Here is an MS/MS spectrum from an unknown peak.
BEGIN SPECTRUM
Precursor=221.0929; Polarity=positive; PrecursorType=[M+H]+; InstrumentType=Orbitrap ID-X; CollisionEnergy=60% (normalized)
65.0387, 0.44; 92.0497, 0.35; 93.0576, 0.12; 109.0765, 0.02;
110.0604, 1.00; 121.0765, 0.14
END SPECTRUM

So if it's [M+H]+, the molecule itself is 221.0929 - 1.0073 = 220.0856 Da.
5 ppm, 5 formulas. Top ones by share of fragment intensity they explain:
C8H13FN2O4 -1.4 ppm, 76%
C9H17O4P -3.7 ppm, 21%
C11H12N2O3 +3.8 ppm, 100%
C10H17ClO3 -4.5 ppm, 0%
C9H14F2N2S +4.8 ppm, 52%
Since C11H12N2O3 explains more fragment intensity than any rival, it was chosen (+3.8 ppm, RDBE 7).
Annotated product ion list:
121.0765 C7H9N2+, loss of C4H4O3
110.0604 C6H8NO+, loss of C5H5NO2
93.0576 C6H7N+, loss of C5H6NO3
92.0497 C6H6N+, loss of C5H7NO3
Bond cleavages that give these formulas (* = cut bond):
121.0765 *CN(*)Cc1ccccn1
93.0576 *Cc1ccccn1
92.0497 *Cc1ccccn1
Taken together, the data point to O=C(O)C1CC(=O)N(Cc2ccccn2)C1 (C11H12N2O3).
